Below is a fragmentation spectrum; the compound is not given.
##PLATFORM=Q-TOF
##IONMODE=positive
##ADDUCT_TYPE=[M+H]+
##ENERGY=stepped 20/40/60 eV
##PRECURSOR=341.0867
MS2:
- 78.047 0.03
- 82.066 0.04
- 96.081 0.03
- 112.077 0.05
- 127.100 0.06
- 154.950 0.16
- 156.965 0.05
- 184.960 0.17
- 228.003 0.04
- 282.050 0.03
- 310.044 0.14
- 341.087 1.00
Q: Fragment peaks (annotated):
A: 310.044 C14H17BrNO2+, 184.960 C7H6BrO+, 154.950 C6H4Br+
Q: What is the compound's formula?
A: C15H21BrN2O2
Q: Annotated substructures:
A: amide, secondary amine, benzene ring, piperidine, aryl bromide
Q: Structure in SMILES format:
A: C(=O)(COc1ccc(Br)cc1)N1CCCC(CNC)C1
